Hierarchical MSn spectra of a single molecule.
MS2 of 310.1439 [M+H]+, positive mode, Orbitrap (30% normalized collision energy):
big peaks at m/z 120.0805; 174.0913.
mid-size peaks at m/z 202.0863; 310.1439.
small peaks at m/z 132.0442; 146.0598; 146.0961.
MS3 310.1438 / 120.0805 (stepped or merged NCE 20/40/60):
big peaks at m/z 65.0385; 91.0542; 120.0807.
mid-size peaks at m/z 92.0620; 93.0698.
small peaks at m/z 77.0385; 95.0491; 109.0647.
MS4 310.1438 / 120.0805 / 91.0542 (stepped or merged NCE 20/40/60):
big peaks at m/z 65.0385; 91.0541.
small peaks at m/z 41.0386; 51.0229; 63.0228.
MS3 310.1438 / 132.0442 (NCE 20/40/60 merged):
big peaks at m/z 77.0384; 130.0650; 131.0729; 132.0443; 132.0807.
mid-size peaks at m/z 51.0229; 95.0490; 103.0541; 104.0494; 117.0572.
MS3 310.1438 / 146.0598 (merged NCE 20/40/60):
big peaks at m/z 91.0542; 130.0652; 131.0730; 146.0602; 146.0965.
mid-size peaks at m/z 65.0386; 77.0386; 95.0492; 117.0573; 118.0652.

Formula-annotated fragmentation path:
C19H20NO3+, minus C11H10O3 gives C8H10N+, minus CH3N gives C7H7+
C19H20NO3+, minus C11H14O2 gives C8H6NO+
C19H20NO3+, minus C10H12O2 gives C9H8NO+
formula: C19H19NO3
smiles: Cc1ccc(OC(=O)C2CC(=O)N(c3ccc(C)cc3)C2)cc1
name: 4-methylphenyl 1-(4-methylphenyl)-5-oxopyrrolidine-3-carboxylate
